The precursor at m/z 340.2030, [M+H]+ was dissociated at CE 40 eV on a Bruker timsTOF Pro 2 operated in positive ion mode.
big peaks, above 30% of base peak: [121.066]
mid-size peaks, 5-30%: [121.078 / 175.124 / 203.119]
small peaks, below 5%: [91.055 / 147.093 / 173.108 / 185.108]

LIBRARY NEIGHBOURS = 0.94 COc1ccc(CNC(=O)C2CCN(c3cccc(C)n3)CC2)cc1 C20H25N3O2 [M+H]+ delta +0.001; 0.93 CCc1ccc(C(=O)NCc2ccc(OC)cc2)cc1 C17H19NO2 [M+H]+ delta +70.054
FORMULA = C20H25N3O2
FRAGMENTS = 203.119 C12H15N2O+; 121.078 C7H9N2+; 121.066 C8H9O+
DIAGNOSTIC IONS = 121.066 = methoxybenzyl; 91.055 = benzyl/tropylium
GROUPS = amide, methoxy, benzene ring, pyridine, piperidine
SMILES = COc1ccc(CNC(=O)C2CCN(c3cc(C)ccn3)CC2)cc1
